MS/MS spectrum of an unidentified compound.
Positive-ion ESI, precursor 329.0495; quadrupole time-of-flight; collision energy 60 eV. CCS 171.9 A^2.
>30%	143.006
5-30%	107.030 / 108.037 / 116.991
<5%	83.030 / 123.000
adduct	[M+H]+
formula	C17H10ClFN2O2
smiles	c1(Cn2cnc3c(oc4ccccc43)c2=O)ccc(F)cc1Cl
